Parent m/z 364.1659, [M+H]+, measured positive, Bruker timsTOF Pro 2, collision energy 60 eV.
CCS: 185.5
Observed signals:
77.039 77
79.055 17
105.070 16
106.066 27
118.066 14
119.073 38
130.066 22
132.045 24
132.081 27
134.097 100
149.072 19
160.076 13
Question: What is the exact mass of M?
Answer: 363.1583
Question: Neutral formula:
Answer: C21H21N3O3
Question: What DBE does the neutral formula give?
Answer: 13
Question: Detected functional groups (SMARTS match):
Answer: lactam; benzene ring
Question: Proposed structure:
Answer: CCc1ccc(N2CC(c3nc(COc4ccccc4)no3)CC2=O)cc1
